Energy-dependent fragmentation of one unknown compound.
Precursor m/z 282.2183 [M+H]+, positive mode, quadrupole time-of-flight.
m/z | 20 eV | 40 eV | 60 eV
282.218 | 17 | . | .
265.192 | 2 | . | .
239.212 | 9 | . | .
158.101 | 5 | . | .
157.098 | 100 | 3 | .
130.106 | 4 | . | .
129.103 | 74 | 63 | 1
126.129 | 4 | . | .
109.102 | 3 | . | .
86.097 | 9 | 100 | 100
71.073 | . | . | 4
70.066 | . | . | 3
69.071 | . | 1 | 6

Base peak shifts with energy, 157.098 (C7H13N2O2+) first, then 86.097 (C5H12N+) at the top of the ramp.
Q: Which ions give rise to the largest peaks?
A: 157.098 C7H13N2O2+, 129.103 C6H13N2O+, 86.097 C5H12N+
Q: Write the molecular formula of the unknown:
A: C15H27N3O2
Q: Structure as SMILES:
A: CC(C)(C)C(NC(N)=O)C(=O)N1CC(C)(C)C1C1CC1
